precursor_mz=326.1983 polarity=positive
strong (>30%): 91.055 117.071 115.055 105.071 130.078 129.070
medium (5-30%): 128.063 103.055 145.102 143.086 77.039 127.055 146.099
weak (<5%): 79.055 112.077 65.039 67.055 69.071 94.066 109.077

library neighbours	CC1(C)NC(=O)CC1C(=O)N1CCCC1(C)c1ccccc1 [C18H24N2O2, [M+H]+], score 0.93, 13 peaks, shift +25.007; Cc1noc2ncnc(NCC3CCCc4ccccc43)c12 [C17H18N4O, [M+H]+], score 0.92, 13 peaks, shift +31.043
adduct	[M+H]+
formula	C18H23N5O
fragments	117.071 C9H9+, 115.055 C9H7+, 91.055 C7H7+
groups	amide; benzene ring; pyrrolidine
smiles	CC1(c2ccccc2)CCCN1C(=O)C1CCc2nnnn2CC1
name	2-methyl-2-phenyl-1-{5H,6H,7H,8H,9H-[1,2,3,4]tetrazolo[1,5-a]azepine-7-carbonyl}pyrrolidine
instrument	Bruker timsTOF Pro 2
collision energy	60 eV
ccs	177.3
